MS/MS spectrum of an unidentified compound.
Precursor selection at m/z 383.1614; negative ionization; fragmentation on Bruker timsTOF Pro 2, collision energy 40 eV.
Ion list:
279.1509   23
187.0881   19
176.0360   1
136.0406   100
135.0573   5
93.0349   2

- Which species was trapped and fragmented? [M+HCOO]-
- Suggest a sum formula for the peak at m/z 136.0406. C7H6NO2-
- What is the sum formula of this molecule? C20H22N2O3
- Degree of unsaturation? 11
- Moieties: amide; benzene ring
- Molecular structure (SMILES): C(NC(=O)COc1cccc(C(N)=O)c1)(c1ccc(C)cc1)C1CC1
